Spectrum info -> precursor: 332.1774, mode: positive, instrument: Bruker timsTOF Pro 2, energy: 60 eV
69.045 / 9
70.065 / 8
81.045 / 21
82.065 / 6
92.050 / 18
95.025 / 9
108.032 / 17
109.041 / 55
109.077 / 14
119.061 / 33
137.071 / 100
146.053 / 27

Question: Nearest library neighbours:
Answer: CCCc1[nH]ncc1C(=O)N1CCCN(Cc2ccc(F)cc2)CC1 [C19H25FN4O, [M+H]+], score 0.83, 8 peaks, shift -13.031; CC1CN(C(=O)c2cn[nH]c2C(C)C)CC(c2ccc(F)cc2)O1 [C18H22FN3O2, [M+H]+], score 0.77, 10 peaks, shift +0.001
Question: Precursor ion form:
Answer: [M+H]+
Question: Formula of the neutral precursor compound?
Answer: C18H22FN3O2
Question: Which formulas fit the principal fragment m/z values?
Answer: 146.053 C10H7F+, 137.071 C7H9N2O+, 119.061 C7H7N2+, 92.050 C6H6N+, 81.045 C4H5N2+
Question: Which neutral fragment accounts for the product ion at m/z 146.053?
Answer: C8H16N3O2
Question: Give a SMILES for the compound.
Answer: CCCc1[nH]ncc1C(=O)NCC1CCOC1c1ccc(F)cc1
